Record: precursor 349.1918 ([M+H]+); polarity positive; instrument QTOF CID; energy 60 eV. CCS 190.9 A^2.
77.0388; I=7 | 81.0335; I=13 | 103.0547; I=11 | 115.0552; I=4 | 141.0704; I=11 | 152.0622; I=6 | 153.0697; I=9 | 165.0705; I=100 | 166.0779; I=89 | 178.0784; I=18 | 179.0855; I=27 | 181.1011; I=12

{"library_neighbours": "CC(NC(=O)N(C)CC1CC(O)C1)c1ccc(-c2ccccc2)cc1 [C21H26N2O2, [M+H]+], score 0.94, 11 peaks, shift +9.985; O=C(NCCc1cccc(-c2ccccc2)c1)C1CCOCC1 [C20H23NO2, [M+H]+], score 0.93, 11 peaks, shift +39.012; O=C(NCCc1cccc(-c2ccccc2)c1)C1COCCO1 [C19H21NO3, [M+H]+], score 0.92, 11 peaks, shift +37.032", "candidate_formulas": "C10H27F2N6O3P (-1.5 ppm), C22H24N2O2 (+2.1 ppm), C15H29N2O5P (+8.9 ppm); 41 CHNOPSFCl formulas within 10 ppm", "formula": "C22H24N2O2", "precursor_ion": "C22H25N2O2+", "fragments": "181.1011 C14H13+, 179.0855 C14H11+, 178.0784 C14H10+, 166.0779 C13H10+, 165.0705 C13H9+, 153.0697 C12H9+, 103.0547 C8H7+, 81.0335 C5H5O+", "groups": "amide; secondary amine; benzene ring; furan", "name": "2-[(1-{[1,1'-biphenyl]-4-yl}ethyl)amino]-N-[(furan-2-yl)methyl]-N-methylacetamide", "smiles": "CC(NCC(=O)N(C)Cc1ccco1)c1ccc(-c2ccccc2)cc1"}
